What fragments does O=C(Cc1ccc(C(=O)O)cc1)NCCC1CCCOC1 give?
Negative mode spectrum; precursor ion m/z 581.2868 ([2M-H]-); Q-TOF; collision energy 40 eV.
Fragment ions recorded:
290.140 1.000
246.151 0.116
91.055 0.028
CCS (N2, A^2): 242.9
